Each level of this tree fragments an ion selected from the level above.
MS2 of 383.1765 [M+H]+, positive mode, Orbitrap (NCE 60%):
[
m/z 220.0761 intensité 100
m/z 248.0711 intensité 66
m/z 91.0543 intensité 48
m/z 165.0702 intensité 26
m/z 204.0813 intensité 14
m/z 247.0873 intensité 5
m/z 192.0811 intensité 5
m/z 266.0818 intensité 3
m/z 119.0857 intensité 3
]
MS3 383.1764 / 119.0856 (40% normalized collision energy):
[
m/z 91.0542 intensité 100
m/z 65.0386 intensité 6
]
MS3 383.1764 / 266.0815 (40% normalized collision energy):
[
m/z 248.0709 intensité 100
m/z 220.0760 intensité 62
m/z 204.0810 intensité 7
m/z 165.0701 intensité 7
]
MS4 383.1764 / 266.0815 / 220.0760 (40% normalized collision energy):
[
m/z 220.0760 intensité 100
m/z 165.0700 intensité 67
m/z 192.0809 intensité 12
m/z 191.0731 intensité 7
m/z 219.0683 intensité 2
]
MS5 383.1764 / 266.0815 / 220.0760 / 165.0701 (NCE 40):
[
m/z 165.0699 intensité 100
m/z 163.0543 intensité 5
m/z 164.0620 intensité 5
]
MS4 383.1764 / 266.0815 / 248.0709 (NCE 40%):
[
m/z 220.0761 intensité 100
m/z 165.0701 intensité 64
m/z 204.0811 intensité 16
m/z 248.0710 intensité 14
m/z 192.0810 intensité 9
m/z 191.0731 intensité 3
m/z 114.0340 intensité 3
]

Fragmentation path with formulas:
C25H23N2O2+, minus C16H12N2O2 gives C9H11+
Assigned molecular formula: C25H22N2O2
What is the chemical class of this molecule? Quinolines and derivatives
Give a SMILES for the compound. c1(C(=O)NC(CC)c2ccccc2)c(O)c(-c2ccccc2)nc2ccccc12
